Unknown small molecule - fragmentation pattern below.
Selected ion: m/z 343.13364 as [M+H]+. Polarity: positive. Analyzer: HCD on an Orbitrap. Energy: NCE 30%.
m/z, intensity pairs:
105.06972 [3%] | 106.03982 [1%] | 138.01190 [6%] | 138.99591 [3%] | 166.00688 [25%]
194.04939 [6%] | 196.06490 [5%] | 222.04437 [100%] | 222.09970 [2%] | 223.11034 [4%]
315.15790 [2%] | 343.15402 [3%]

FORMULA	C16H18N6OS
SMILES	CCn1nnc2c(SCC(=O)NCCc3ccccc3)ncnc21
